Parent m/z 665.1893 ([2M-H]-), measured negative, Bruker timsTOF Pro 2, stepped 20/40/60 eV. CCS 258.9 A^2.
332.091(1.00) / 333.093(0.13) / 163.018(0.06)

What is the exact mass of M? 333.0988
Formula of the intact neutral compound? C15H15F4NO3
Can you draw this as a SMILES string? O=C(NC1CCC(C(=O)O)CC1)c1ccc(F)c(C(F)(F)F)c1
